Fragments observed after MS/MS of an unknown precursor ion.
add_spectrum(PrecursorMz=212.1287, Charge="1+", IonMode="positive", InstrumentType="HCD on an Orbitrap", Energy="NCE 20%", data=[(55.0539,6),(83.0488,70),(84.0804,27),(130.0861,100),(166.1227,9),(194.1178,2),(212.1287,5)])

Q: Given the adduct [M+H]+, what is the neutral mass? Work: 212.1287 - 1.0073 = 211.1214 Da.
Formula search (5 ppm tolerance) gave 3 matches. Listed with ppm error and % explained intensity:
C8H18FNO4 -2.7 ppm, 0%
C11H17NO3 +2.7 ppm, 100%
C9H19F2NS +3.8 ppm, 15%
Checked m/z 130.0861 again - fits C6H12NO2+ under C11H17NO3, nothing fits under C9H19F2NS.
Assigned: C11H17NO3; ppm error +2.7; rings + double bonds 4.
Proposed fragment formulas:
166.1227 C10H16NO+, loss of formic acid (or H2O + CO) (CH2O2)
130.0861 C6H12NO2+, loss of C5H6O
84.0804 C5H10N+, loss of C6H8O3; tetrahydropyridinium (piperidine type)
83.0488 C5H7O+, loss of C6H11NO2
55.0539 C4H7+, loss of C7H11NO3
Confirmed: CC1CC1C(=O)N1CCCCC1C(=O)O (C11H17NO3).
